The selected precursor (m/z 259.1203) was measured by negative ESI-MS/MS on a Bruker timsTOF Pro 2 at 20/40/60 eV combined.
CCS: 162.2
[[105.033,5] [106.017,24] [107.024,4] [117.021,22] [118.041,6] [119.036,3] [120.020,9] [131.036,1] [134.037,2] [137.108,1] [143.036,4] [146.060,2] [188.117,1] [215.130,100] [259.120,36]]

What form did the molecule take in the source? [M-H]-. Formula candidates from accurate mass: C13H16N4O2 (+1.0 ppm), C10H20ClF3N2 (+3.3 ppm), C10H17FN4O3 (-3.4 ppm), C11H21N2O3P (-5.4 ppm); 11 CHNOPSFCl formulas within 10 ppm. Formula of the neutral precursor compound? C13H16N4O2. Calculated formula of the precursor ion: C13H15N4O2-. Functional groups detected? amide, nitrile, pyrimidine. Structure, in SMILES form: N#Cc1cncn(CC(=O)N2CCCCCC2)c1=O.
